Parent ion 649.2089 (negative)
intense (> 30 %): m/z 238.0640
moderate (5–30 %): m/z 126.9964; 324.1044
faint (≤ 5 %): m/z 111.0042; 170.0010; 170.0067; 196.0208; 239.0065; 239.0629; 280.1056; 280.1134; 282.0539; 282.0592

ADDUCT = [2M-H]-
FORMULA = C16H20ClNO4
SMILES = C1CCN(C(=O)c2cc(Cl)ccc2OC(C)C)CC1C(=O)O
INSTRUMENT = Bruker timsTOF Pro 2
COLLISION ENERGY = 60 eV
CCS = 235.5
